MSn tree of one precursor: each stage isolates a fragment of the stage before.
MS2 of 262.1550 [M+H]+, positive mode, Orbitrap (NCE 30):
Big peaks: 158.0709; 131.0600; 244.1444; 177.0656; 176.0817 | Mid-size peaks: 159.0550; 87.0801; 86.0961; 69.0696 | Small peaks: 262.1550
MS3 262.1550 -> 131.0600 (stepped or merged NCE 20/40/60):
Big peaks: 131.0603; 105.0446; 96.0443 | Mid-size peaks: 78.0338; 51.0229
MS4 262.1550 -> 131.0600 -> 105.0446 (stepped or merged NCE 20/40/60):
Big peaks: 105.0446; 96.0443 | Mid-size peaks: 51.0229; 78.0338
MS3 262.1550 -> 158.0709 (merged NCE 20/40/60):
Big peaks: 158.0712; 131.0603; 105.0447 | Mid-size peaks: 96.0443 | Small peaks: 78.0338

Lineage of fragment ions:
C14H20N3O2+ -(C6H13NO2)-> C8H7N2+ -(C2H2)-> C6H5N2+
C14H20N3O2+ -(C5H12O2)-> C9H8N3+
Question: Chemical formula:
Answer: C14H19N3O2
Question: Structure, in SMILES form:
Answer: CC(O)C(C)(C)NC(=O)Cc1cn2ccccc2n1
